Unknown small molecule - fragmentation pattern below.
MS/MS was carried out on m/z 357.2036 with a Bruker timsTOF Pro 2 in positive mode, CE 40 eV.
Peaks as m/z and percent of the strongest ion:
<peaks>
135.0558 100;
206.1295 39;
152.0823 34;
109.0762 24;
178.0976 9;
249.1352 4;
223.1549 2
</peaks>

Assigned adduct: [M+H]+. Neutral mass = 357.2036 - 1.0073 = 356.1963 Da.
formula_candidates=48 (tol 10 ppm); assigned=C18H24N6O2; error=+0.7 ppm; rdbe=10
Explained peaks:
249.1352 C12H17N4O2+, loss of C6H8N2
206.1295 C11H16N3O+, loss of C7H9N3O
178.0976 C9H12N3O+, loss of C9H13N3O
152.0823 C7H10N3O+, loss of C11H15N3O
135.0558 C7H7N2O+, loss of C11H18N4O
109.0762 C6H9N2+, loss of C12H16N4O2
Candidate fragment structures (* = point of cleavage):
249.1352 *C(=O)NC1CCN(c2nccn(CC)c2=O)CC1
206.1295 *C1CCN(c2nccn(CC)c2=O)CC1
152.0823 *NC(=O)Nc1ccnc(C)c1
135.0558 *C(=O)Nc1ccnc(C)c1
Pretty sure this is CCn1ccnc(N2CCC(NC(=O)Nc3ccnc(C)c3)CC2)c1=O - formula checks out as C18H24N6O2.
